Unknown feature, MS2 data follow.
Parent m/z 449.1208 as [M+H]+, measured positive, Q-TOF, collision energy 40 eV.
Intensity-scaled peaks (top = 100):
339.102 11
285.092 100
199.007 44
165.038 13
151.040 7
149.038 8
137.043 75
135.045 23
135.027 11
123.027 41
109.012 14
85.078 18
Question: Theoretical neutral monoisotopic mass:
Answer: 448.1127
Question: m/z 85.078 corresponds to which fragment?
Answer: C4H9N2+
Question: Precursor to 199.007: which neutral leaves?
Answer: C13H18N2OS
Question: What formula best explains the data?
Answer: C21H24N2O5S2
Question: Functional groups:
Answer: amide; sulfonamide; thioether; benzene ring; piperazine
Question: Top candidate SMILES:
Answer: O=C(CCSc1ccccc1)N1CCN(S(=O)(=O)c2ccc3c(c2)OCCO3)CC1
